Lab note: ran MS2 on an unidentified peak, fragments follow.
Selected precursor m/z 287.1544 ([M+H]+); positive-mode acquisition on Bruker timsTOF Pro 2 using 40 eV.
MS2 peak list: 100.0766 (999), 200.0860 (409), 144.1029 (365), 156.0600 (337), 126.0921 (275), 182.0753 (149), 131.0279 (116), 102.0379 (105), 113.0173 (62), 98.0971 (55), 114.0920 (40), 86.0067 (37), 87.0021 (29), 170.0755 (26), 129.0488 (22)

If [M+H]+ is correct, the neutral compound is 287.1544 - 1.0073 = 286.1471 Da.
Of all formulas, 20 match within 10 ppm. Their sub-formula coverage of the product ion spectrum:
C12H22N4O2S +2.7 ppm, 100%
C10H24FN2O4P +4.7 ppm, 71%
C9H20F2N4O4 +6.5 ppm, 79%
C14H20F2N2O2 -7.6 ppm, 62%
C14H23ClN2O2 +8.1 ppm, 57%
Second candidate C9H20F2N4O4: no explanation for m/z 87.0021. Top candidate C12H22N4O2S: C2H3N2S+.
Top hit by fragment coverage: C12H22N4O2S [+2.7 ppm, RDBE 4]
Explained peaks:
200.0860 C8H14N3OS+, loss of morpholine (C4H9NO)
156.0600 C6H10N3S+, loss of C6H13NO2
144.1029 C7H14NO2+, loss of C5H9N3S
126.0921 C7H12NO+, loss of C5H11N3OS
100.0766 C5H10NO+, loss of C7H13N3OS; methylene-morpholinium
The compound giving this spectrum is 1-(morpholin-4-yl)-3-{[3-(propan-2-yl)-1,2,4-thiadiazol-5-yl]amino}propan-2-ol, C12H22N4O2S, SMILES CC(C)c1nsc(NCC(O)CN2CCOCC2)n1.
